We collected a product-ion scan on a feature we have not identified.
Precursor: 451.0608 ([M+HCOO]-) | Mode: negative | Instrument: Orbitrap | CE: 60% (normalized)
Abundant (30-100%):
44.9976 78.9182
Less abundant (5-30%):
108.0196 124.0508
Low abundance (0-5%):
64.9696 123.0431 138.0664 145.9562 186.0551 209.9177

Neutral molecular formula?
C17H19BrN4O3
Any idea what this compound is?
N-{1-[1-(2-bromo-5-methoxybenzoyl)pyrrolidin-3-yl]-1H-pyrazol-4-yl}acetamide
Proposed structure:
n1(C2CCN(C(=O)c3cc(OC)ccc3Br)C2)cc(NC(C)=O)cn1
